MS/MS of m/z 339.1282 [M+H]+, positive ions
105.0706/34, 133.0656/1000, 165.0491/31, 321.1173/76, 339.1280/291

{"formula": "C18H18N4OS", "neutral_losses": "H2O (water) to 321.1173", "groups": "amide; benzene ring", "smiles": "Cc1cc(C)cc(C(=O)Nc2ccccc2Sc2nncn2C)c1", "name": "3,5-dimethyl-N-{2-[(4-methyl-4H-1,2,4-triazol-3-yl)sulfanyl]phenyl}benzamide", "instrument": "Bruker timsTOF Pro 2", "collision_energy": "20 eV", "ccs": "184.1"}
